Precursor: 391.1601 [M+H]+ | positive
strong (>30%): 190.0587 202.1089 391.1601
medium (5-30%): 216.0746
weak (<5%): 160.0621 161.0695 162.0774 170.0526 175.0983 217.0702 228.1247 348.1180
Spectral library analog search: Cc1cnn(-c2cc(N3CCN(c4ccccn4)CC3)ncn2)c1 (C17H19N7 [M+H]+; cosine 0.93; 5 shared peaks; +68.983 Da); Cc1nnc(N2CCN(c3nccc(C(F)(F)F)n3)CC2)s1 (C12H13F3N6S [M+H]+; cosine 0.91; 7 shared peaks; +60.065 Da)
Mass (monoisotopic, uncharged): 390.1528
Formula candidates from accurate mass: C17H17F3N8 (0.0 ppm), C16H24F2N4O3S (-2.3 ppm), C16H30ClF2O4P (-2.6 ppm), C13H26Cl2F2N6O (+3.9 ppm), C18H27FO6S (+4.1 ppm); 59 CHNOPSFCl formulas within 5 ppm
Top-ranked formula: C17H17F3N8
Determine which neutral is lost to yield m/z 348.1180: C2H5N
Detected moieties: piperazine, imidazole, pyrimidine, trifluoromethyl
Structure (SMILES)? FC(F)(F)c1ccnc(N2CCN(c3ncnc4c3ncn4C3CC3)CC2)n1
Chemical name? 9-cyclopropyl-6-{4-[4-(trifluoromethyl)pyrimidin-2-yl]piperazin-1-yl}-9H-purine
Which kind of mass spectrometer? Orbitrap ID-X
CE: 45% (normalized)
